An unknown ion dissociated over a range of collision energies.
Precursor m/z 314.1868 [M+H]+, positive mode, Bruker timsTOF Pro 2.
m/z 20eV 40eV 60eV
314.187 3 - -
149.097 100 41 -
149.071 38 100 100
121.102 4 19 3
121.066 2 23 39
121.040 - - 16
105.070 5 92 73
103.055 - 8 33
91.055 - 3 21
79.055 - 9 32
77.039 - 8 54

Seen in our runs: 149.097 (C10H13O+) tops the low-energy scan, 149.071 (C8H9N2O+) tops the high-energy scan.
Formula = C18H23N3O2
Smiles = CCOc1cc(C)ccc1CNC(=O)c1cnn2c1CCCC2
